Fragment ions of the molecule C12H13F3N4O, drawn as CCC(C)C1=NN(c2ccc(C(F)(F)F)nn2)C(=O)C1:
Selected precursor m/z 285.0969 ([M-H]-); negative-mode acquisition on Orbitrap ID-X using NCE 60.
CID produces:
41.9981 / 18 [CNO-]; 94.0094 / 47; 114.0156 / 19 [C5H2F2N-]; 162.0278 / 100 [C5H3F3N3-]; 187.0305 / 16; 197.0713 / 22; 207.0370 / 47; 255.0495 / 81 [C10H6F3N4O-]
